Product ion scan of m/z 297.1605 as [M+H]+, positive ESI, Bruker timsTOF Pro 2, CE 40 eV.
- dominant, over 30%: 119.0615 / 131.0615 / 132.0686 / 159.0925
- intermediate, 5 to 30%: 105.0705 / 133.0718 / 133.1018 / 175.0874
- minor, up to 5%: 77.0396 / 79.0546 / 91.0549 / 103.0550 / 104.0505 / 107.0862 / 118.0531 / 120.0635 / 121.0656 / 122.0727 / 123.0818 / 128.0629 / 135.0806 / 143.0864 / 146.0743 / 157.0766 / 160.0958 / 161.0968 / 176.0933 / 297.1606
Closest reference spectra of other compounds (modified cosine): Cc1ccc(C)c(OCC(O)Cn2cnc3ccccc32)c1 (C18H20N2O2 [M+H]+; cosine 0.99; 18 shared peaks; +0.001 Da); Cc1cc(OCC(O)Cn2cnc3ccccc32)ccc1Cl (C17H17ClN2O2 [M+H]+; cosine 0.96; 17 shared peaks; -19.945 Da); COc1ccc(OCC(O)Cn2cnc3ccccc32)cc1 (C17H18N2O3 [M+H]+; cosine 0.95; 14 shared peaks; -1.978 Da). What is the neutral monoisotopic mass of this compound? 296.1525. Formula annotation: C18H20N2O2. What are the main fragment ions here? 159.0925 C10H11N2+, 132.0686 C8H8N2+, 131.0615 C8H7N2+. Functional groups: alcohol, benzene ring, imidazole. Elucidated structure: c1(C)c(C)cccc1OCC(O)Cn1cnc2ccccc21. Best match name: 1-(1H-1,3-benzodiazol-1-yl)-3-(2,3-dimethylphenoxy)propan-2-ol.
